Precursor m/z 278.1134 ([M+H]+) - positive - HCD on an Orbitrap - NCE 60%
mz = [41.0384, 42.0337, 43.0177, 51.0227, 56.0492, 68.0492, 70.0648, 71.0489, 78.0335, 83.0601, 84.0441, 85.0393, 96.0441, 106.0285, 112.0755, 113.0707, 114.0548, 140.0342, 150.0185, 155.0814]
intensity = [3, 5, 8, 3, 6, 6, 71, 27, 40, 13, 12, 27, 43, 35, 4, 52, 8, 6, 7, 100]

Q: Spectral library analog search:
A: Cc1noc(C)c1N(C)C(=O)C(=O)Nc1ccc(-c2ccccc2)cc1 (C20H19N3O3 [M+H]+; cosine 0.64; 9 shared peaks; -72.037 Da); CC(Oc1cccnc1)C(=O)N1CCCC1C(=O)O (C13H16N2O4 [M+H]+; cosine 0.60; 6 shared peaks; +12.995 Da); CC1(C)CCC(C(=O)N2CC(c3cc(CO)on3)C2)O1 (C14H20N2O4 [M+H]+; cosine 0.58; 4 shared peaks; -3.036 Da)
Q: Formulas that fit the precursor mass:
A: C13H15N3O4 (-0.5 ppm), C10H19ClF3NO2 (+1.7 ppm), C8H15F4N3O3 (+4.2 ppm); 10 CHNOPSFCl formulas within 5 ppm
Q: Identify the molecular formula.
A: C13H15N3O4
Q: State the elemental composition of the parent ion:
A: C13H16N3O4+
Q: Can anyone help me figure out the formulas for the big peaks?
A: 155.0814 C7H11N2O2+, 113.0707 C5H9N2O+, 96.0441 C5H6NO+, 78.0335 C5H4N+, 70.0648 C4H8N+
Q: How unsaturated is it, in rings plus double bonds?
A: 8
Q: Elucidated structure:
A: CC(=O)NC1CCN(C(=O)c2ccc(C(=O)O)nc2)C1
